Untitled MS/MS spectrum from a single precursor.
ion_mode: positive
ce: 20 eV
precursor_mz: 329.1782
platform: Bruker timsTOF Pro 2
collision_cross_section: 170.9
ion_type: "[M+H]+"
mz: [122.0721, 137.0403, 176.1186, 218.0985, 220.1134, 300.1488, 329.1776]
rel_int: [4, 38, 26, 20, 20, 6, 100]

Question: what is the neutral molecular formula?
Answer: C18H21FN4O
Question: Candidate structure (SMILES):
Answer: c1ccc(C(=O)N2CCC(n3ncc4c3CNC4)CC2)c(F)c1C
